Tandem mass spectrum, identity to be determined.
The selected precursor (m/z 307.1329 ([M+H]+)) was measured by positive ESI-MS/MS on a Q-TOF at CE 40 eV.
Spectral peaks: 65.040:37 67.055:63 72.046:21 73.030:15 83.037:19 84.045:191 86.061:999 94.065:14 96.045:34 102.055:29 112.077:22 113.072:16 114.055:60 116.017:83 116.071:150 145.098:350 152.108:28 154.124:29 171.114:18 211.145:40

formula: C12H22N2O5S
smiles: CNC(=O)C1CN(S(=O)(=O)C2(COC)CC2C)CCO1
